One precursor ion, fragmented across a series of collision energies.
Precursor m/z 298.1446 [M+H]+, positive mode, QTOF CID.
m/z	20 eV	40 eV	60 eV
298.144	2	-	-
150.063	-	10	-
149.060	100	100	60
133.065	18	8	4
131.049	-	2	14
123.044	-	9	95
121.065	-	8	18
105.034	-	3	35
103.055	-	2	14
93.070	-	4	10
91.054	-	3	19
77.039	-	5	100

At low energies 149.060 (C9H9O2+) dominates the spectrum; 77.039 (C6H5+) does so at high energies.
{"fragments": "149.060 C9H9O2+; 133.065 C9H9O+; 131.049 C9H7O+; 123.044 C7H7O2+; 121.065 C8H9O+; 105.034 C7H5O+; 103.055 C8H7+; 93.070 C7H9+", "formula": "C18H19NO3", "name": "N-[(2,3-dihydro-1,4-benzodioxin-6-yl)methyl]-2,4-dimethylbenzamide", "smiles": "Cc1ccc(C(=O)NCc2ccc3c(c2)OCCO3)c(C)c1"}
